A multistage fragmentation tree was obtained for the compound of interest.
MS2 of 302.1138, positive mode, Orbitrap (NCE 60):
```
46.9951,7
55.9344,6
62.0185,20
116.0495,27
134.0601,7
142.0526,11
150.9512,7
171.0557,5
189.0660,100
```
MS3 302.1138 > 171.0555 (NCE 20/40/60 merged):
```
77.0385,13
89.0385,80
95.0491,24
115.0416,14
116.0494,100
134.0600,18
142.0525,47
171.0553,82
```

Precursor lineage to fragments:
C15H16N3O4+ -(C5H9NO3)-> C10H7N2O+
- What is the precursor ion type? [M+H]+
- Formula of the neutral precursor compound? C15H15N3O4
- Structure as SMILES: C(=O)(O)C1(NC(=O)c2ccn(-c3ccccc3)n2)CCOC1
